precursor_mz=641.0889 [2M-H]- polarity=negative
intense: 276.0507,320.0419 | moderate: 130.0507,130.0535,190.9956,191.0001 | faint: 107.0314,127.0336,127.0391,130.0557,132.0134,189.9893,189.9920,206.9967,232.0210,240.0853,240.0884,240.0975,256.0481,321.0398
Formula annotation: C12H13F2NO5S
Deduced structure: O=C(O)C1COCCN1S(=O)(=O)Cc1cccc(F)c1F
Which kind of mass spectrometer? Bruker timsTOF Pro 2
Energy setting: 40 eV
Collision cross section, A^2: 230.0
